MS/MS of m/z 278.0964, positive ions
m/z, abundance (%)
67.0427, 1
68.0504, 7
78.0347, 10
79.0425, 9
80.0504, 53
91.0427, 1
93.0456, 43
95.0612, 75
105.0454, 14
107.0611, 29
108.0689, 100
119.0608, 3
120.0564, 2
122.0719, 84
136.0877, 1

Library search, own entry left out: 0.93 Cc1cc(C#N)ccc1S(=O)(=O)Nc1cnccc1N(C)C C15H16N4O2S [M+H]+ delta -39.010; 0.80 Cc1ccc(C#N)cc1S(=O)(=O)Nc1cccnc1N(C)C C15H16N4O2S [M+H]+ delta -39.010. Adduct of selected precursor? [M+H]+. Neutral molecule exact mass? 277.0885. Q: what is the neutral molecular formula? C13H15N3O2S. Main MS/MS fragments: 122.0719 C6H8N3+, 108.0689 C6H8N2+, 95.0612 C5H7N2+. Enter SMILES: CN(C)c1ccncc1NS(=O)(=O)c1ccccc1. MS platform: Bruker timsTOF Pro 2. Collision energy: 60 eV. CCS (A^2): 159.2.
